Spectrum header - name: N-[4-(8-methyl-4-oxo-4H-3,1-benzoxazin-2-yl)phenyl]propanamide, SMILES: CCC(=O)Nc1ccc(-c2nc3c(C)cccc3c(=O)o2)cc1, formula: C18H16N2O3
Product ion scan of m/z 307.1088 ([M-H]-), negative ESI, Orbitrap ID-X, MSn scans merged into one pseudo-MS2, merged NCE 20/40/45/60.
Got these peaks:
strong (>30%): 117.046 173.072 307.109 [C18H15N2O3-]
medium (5-30%): 251.083 [C15H11N2O2-]
weak (<5%): 41.998 [CNO-] 66.035 90.035 [C6H4N-] 118.030 [C7H4NO-]
